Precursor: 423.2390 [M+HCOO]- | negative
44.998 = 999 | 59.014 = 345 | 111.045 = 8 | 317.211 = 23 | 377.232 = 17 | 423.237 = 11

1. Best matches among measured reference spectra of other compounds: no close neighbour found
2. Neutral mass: 378.2406
3. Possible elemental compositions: C22H34O5 (+0.5 ppm), C15H34N6O3S (-1.4 ppm), C19H35FO6 (-2.6 ppm); 16 CHNOPSFCl formulas within 5 ppm
4. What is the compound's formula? C22H34O5
5. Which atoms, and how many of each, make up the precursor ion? C23H35O7-
6. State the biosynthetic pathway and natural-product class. Terpenoids > Diterpenoids
7. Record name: vitexilactone
8. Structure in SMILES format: CC(=O)OC1CC(C)C(O)(CCC2=CC(=O)OC2)C2(C)CCCC(C)(C)C12
9. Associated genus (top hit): Vitex
10. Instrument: Orbitrap ID-X
11. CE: 20% (normalized)
